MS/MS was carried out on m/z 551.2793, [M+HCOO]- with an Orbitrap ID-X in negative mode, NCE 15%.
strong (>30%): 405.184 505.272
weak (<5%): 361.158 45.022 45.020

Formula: C27H42N2O5S
Groups: lactam, ketone, alcohol, thiazole, epoxide
Name: Ixabepilone
Smiles: C12(C)CCCC(C)C(O)C(C)C(=O)C(C)(C)C(O)CC(=O)NC(C(C)=Cc3csc(C)n3)CC1O2
